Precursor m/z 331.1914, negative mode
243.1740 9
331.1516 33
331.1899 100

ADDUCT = [M-H]-
FORMULA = C20H28O4
CLASS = Diterpenoids
NP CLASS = Terpenoids > Diterpenoids
SMILES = C=C1CC23CC1CCC2C1(C)CCCC(C)(C(=O)O)C1C3C(=O)O
NAME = Gibberellin A12
REPORTED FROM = Lilium longiflorum, Pisum sativum, Pinus sylvestris, among others
INSTRUMENT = Orbitrap ID-X
COLLISION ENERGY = NCE 20
